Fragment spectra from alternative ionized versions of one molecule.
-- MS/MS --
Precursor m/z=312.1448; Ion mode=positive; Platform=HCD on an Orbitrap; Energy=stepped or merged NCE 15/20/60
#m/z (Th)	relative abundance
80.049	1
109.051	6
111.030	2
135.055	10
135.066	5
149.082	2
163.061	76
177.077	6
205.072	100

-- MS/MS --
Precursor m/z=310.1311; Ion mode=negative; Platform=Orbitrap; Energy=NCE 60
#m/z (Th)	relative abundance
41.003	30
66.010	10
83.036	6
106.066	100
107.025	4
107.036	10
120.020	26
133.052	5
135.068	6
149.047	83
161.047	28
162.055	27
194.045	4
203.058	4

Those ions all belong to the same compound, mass 311.1375 from 312.1448 as [M+H]+, 311.1384 from 310.1311 as [M-H]-.
Based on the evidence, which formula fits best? C16H17N5O2
Q: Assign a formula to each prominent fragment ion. from the [M+H]+ precursor, 205.072 C9H9N4O2+, 177.077 C8H9N4O+, 163.061 C7H7N4O+, 135.066 C6H7N4+, 109.051 C4H5N4+
Structure, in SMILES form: Cc1ccc(NC(=O)CCc2c(C)nc3nc[nH]n3c2=O)cc1
